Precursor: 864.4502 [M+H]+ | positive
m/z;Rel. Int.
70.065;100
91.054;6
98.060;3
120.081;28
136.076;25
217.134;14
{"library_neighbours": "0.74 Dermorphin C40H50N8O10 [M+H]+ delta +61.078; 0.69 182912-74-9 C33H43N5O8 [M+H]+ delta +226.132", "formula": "C44H61N7O11", "name": "H-Tyr-Pro-Phe-Val-Glu-Pro-Ile-OH", "smiles": "CCC(C)C(NC(=O)C1CCCN1C(=O)C(CCC(=O)O)NC(=O)C(NC(=O)C(Cc1ccccc1)NC(=O)C1CCCN1C(=O)C(N)Cc1ccc(O)cc1)C(C)C)C(=O)O", "instrument": "Orbitrap ID-X", "collision_energy": "NCE 60"}
